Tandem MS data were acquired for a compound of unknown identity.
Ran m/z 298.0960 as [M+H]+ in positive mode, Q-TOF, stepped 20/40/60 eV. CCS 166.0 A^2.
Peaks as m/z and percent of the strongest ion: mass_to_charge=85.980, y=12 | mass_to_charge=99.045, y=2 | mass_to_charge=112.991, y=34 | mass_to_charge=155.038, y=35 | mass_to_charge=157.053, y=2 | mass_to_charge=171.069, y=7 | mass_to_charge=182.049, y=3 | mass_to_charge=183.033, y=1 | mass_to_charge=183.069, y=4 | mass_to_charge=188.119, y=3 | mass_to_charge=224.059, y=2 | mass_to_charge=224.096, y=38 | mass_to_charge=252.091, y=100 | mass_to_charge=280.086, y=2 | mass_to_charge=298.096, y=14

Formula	C13H16ClN3O3
Groups	carboxylic acid, amide, pyrimidine, aryl chloride
Smiles	CC(C)c1ncc(Cl)c(C(=O)NC2(C(=O)O)CCC2)n1
